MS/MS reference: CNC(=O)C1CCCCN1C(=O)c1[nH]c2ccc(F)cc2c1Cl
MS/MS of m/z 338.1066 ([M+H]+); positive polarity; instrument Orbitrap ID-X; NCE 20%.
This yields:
TALL [>30%]: 279.0695 [C14H13ClFN2O+], 84.0805 [C5H10N+]
MEDIUM [5-30%]: 307.0643 [C15H13ClFN2O2+]
